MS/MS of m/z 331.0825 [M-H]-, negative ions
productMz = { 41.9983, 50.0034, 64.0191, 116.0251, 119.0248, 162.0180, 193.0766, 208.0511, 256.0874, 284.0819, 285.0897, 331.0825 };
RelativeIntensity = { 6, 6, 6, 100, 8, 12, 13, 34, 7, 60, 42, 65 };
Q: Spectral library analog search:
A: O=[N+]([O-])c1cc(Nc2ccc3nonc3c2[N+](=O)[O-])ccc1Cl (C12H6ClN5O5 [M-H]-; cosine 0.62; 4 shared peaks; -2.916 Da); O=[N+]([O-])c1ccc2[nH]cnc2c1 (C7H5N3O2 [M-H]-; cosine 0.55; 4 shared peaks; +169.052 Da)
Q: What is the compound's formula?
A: C18H12N4O3
Q: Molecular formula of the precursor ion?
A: C18H11N4O3-
Q: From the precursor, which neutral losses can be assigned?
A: NO2 (a nitro radical) to 285.0897
Q: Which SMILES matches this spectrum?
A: O=[N+]([O-])c1ccc(Nc2ccccc2-c2ccccc2)c2nonc12
Q: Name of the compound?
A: 10074-G5
Q: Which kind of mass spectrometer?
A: Orbitrap ID-X
Q: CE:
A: merged NCE 20/30/60
